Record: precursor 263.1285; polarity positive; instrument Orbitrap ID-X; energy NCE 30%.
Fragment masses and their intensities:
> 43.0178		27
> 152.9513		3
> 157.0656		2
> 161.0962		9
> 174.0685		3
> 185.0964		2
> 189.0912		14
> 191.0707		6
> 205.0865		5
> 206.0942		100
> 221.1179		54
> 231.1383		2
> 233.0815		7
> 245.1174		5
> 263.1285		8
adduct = [M+H]+
formula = C15H18O4
name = 1-Dehydroperuvinine
smiles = C=C1C(=O)OC2CC(C)C3=CC(=O)C(O)C3(C)CC12
reported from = Parthenium tomentosum
